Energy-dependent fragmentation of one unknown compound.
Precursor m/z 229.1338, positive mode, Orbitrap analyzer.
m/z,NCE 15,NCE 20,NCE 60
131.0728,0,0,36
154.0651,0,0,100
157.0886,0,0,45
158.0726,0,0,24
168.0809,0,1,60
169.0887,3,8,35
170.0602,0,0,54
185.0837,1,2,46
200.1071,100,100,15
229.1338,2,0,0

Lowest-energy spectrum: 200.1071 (C13H14NO+) on top. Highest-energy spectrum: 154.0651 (C11H8N+) on top.
{"adduct": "[M+H]+", "fragments": "200.1071 C13H14NO+; 185.0837 C12H11NO+; 170.0602 C11H8NO+; 169.0887 C12H11N+; 168.0809 C12H10N+; 157.0886 C11H11N+; 154.0651 C11H8N+; 131.0728 C9H9N+", "formula": "C14H16N2O", "class": "Indoles and derivatives / Indoles", "smiles": "c1c(OC)ccc2[nH]cc(C3=CCNCC3)c12"}
